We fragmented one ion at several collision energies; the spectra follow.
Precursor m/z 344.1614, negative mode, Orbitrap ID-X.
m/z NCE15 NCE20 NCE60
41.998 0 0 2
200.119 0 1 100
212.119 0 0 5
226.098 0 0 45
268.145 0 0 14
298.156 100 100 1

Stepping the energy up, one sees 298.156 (C17H20N3O2-) lose its lead to 200.119 (C12H14N3-).
Adduct: [M+HCOO]-
Fragments: 298.156 C17H20N3O2-; 268.145 C16H18N3O-; 226.098 C13H12N3O-; 200.119 C12H14N3-
Formula: C17H21N3O2
Smiles: Cc1cc(C)c(-c2cc(NC(=O)C3CCOC3)n[nH]2)cc1C
